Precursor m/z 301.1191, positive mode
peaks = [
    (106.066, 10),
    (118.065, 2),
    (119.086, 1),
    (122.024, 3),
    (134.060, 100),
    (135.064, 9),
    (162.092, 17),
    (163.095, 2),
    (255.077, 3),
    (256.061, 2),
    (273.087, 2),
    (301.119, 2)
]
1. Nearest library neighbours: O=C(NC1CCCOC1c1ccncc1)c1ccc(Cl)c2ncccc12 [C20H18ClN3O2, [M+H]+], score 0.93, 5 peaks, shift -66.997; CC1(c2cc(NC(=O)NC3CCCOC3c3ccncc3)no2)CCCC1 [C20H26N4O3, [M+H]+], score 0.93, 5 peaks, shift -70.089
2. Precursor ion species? [M+H]+
3. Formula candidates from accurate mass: C9H16N8O2S (+0.4 ppm), C16H16N2O4 (+2.7 ppm), C11H16F4N2O3 (+7.1 ppm); 41 CHNOPSFCl formulas within 10 ppm
4. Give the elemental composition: C16H16N2O4
5. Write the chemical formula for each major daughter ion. 255.077 C14H11N2O3+, 134.060 C8H8NO+, 122.024 C6H4NO2+, 106.066 C7H8N+
6. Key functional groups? ester; amide; benzene ring; pyridine
7. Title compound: (4-carbamoylphenyl)methyl 2-ethoxypyridine-3-carboxylate
8. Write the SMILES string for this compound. CCOc1ncccc1C(=O)OCc1ccc(C(N)=O)cc1
9. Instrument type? Bruker timsTOF Pro 2
10. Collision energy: 20 eV
11. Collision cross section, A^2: 171.8
